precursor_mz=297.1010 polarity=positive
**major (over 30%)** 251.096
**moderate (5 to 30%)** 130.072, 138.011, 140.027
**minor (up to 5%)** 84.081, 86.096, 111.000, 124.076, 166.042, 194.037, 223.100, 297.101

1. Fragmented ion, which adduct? [M+H]+
2. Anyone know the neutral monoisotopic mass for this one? 296.0928
3. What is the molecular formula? C14H17ClN2O3
4. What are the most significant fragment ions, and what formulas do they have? 251.096 C13H16ClN2O+, 194.037 C10H9ClNO+, 140.027 C7H7ClN+, 138.011 C7H5ClN+, 111.000 C6H4Cl+
5. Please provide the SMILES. CC(C(=O)O)N(C)C1CCN(c2ccccc2Cl)C1=O
6. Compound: 2-{[1-(2-chlorophenyl)-2-oxopyrrolidin-3-yl](methyl)amino}propanoic acid
7. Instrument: Bruker timsTOF Pro 2
8. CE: 20/40/60 eV combined
9. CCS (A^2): 165.2
